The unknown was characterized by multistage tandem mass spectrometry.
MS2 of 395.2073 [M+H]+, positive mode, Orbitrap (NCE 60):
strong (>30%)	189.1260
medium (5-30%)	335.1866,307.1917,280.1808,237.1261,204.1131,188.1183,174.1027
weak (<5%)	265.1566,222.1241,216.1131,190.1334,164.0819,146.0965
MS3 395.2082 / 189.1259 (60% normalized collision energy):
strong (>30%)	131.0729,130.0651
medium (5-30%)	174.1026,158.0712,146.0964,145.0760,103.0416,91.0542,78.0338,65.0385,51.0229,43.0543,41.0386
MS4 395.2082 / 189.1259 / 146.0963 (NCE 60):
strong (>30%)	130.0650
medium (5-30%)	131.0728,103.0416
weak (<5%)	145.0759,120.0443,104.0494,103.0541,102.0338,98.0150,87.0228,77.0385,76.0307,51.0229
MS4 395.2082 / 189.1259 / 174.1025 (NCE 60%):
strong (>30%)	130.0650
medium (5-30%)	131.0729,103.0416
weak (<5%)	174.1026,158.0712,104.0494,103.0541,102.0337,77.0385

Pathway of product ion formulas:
C22H27N4O3+, minus C11H12NO3 gives C11H15N3+, minus CH3N2 gives C10H12N+
C22H27N4O3+, minus C11H12NO3 gives C11H15N3+, minus CH3 gives C10H12N3+
Assigned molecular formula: C22H26N4O3. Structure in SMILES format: c1ccccc1CC(NC(=O)c1cc(C(C)C)nc2c1c(C)nn2C)C(=O)OC. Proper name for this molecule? EiM08-20278.
